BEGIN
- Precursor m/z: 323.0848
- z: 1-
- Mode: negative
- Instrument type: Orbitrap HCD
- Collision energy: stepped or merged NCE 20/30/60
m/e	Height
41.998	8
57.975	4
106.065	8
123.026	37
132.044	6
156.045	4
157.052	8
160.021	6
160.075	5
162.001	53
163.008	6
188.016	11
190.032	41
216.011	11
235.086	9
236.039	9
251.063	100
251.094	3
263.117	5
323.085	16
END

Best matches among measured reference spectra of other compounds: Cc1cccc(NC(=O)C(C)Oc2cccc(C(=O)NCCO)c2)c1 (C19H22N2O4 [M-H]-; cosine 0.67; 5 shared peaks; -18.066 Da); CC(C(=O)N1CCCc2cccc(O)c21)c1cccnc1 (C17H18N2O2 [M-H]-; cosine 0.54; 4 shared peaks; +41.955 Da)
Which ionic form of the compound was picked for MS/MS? [M-H]-
Q: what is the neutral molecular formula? C18H16N2O2S
Give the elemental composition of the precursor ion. C18H15N2O2S-
Any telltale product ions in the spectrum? 41.998 = cyanate
What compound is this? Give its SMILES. Cc1ccc(N2C(=O)CCSC23C(=O)Nc2ccccc23)cc1
